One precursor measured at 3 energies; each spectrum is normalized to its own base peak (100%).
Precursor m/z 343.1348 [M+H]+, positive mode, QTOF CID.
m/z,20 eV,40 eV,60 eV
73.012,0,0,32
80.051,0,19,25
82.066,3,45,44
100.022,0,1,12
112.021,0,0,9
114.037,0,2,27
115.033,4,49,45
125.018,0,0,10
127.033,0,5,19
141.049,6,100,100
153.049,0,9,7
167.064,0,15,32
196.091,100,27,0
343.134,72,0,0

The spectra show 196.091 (C9H14N3S+) as the strongest signal at low energy, with 141.049 (C6H9N2S+) taking its place at high energy.
{"fragments": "196.091 C9H14N3S+; 167.064 C8H11N2S+; 141.049 C6H9N2S+; 127.033 C5H7N2S+; 125.018 C5H5N2S+; 115.033 C4H7N2S+; 100.022 C4H6NS+; 82.066 C5H8N+", "formula": "C16H18N6OS", "smiles": "Cc1csc(N2CCN(Cc3nc(-c4cccnc4)no3)CC2)n1"}
